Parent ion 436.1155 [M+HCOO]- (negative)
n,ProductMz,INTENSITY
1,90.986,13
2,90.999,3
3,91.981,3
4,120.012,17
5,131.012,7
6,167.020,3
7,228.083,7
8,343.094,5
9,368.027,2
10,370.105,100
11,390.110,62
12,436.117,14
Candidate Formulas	C16H20F3N3O3S (-1.2 ppm), C22H13N7O (-2.2 ppm), C24H19F2NS (-8.5 ppm), C18H27ClFNOS2 (-8.6 ppm), C15H20F6NO2P (+9.5 ppm); 145 CHNOPSFCl formulas within 10 ppm
Formula	C16H20F3N3O3S
Precursor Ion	C17H21F3N3O5S-
Groups	sulfonamide; urea; benzene ring; piperidine; aryl fluoride
Smiles	O=C(NCc1c(F)cc(F)cc1F)N1CCC(N2CCCS2(=O)=O)CC1
Instrument	Bruker timsTOF Pro 2
Collision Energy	stepped 20/40/60 eV
Ccs	191.7
